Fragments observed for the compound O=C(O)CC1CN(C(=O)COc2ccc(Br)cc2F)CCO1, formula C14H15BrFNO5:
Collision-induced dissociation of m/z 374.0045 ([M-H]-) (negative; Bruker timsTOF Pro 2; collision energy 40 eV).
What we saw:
78.9189/192
188.9361/1000
198.9381/59
